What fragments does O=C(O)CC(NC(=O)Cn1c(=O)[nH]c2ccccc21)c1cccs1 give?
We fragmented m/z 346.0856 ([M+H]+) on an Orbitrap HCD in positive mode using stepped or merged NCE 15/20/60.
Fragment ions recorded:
**INTENSE** 113.0052; 147.0551 [C8H7N2O+]; 155.0161 [C7H7O2S+]; 175.0504 [C9H7N2O2+]; 192.0768 [C9H10N3O2+]
**MODERATE** 85.0103 [C4H5S+]; 119.0600 [C7H7N2+]
**FAINT** 111.0260 [C6H7S+]
